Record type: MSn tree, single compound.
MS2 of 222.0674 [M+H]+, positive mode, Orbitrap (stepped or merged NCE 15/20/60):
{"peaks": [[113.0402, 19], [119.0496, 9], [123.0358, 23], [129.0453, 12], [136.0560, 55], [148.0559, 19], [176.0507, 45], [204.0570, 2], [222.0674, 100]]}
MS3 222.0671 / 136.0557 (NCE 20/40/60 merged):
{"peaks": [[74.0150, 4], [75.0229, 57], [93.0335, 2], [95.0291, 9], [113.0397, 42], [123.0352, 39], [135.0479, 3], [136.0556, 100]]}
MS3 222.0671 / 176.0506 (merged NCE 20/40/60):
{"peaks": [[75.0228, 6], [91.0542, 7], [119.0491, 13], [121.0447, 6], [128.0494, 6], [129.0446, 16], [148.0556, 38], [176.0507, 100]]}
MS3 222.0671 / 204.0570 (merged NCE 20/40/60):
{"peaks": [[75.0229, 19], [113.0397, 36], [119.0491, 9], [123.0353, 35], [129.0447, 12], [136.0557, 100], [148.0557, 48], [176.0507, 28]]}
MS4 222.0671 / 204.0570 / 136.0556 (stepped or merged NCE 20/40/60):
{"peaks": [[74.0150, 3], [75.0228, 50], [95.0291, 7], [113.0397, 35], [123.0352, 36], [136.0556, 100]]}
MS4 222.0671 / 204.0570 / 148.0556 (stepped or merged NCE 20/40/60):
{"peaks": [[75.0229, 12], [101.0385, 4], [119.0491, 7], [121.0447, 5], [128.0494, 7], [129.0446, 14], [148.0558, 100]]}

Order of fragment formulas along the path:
C10H9FN3O2+, minus H2N2O gives C10H7FNO+
C10H9FN3O2+, minus H2O gives C10H7FN3O+, minus CN2O gives C9H7FN+
FORMULA	C10H8FN3O2
SMILES	n1nn(-c2ccc(F)cc2)c(C)c1C(=O)O
